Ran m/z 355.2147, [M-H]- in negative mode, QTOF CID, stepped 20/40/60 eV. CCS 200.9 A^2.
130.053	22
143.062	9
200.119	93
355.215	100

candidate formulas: C20H28N4O2 (+2.1 ppm), C18H33N2O3P (-2.5 ppm), C13H33FN6S2 (+7.8 ppm), C18H27F3N4 (+9.0 ppm); 35 CHNOPSFCl formulas within 10 ppm
formula: C20H28N4O2
fragments: 200.119 C12H14N3-; 143.062 C9H7N2-; 130.053 C8H6N2-
groups: aniline nitrogen; urea; benzene ring; indole; piperazine
smiles: O=C(NCCC1CCCOC1)N1CCN(c2cccc3[nH]ccc23)CC1
